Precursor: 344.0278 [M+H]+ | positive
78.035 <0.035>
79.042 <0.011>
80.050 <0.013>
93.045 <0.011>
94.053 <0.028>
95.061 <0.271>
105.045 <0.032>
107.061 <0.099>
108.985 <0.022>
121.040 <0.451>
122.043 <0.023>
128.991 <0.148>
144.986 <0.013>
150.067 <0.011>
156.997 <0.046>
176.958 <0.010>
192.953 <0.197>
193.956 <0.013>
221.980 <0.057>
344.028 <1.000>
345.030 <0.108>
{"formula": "C13H11ClFN3O3S", "smiles": "O=C(CNS(=O)(=O)c1cc(Cl)ccc1F)Nc1cccnc1", "instrument": "Bruker timsTOF Pro 2", "collision_energy": "stepped 20/40/60 eV", "ccs": "179.7"}
